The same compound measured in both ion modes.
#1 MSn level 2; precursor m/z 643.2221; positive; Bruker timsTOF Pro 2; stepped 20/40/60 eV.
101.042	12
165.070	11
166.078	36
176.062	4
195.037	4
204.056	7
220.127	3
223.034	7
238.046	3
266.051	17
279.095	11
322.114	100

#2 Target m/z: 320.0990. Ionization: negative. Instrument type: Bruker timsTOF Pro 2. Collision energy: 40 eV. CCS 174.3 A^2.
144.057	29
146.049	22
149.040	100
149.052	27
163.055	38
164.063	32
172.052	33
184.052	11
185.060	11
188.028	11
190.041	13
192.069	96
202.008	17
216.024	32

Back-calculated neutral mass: 321.1074 from 643.2221 as [2M+H]+; 321.1063 from 320.0990 as [M-H]-.
Elemental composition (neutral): C14H16FN5OS
Fragment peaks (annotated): from the [2M+H]+ precursor, 322.114 C14H17FN5OS+, 266.051 C10H9FN5OS+, 101.042 C5H9S+
Give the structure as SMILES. C=C(C)CSCC(=O)Nc1cc(-n2nnnc2C)ccc1F
